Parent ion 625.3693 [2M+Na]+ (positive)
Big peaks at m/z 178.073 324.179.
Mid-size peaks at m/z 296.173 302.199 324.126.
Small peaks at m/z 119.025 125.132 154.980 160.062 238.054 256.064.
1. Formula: C16H23N5O
2. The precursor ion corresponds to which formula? C32H46N10NaO2+
3. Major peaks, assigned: 324.179 C16H23N5NaO+, 178.073 C7H8N5O+, 160.062 C7H6N5+
4. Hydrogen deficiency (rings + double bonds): 8
5. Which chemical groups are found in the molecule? amide; pyridine
6. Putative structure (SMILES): n1c(C(=O)N(C)C2CCCC2C(C)(C)C)ccc2[nH]nnc12
7. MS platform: Bruker timsTOF Pro 2
8. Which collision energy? 40 eV
9. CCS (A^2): 254.4
